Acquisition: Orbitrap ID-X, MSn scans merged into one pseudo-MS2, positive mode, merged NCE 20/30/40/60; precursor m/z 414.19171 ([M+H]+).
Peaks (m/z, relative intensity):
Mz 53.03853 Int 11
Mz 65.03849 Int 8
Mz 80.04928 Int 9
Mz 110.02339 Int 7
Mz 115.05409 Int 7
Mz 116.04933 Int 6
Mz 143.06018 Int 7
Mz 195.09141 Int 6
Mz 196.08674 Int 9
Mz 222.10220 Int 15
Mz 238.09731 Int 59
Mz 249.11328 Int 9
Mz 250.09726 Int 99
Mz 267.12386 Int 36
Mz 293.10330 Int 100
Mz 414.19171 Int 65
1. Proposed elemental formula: C24H23N5O2
2. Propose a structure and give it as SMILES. CCc1cccc(NC(=O)N2CCc3nc4cc(-c5ccccc5)[nH]n4c(=O)c3C2)c1
